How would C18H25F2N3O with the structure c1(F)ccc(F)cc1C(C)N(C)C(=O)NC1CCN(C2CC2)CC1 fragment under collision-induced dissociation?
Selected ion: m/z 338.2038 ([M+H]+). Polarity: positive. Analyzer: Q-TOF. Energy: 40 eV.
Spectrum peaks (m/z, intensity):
peak 141.052 I=100 <C8H7F2+>, peak 124.113 I=32 <C8H14N+>, peak 167.119 I=30 <C9H15N2O+>, peak 121.046 I=17, peak 101.039 I=7, peak 96.081 I=4 <C6H10N+>, peak 122.097 I=3, peak 70.066 I=2 <C4H8N+>, peak 82.066 I=2 <C5H8N+>
CCS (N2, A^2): 178.4
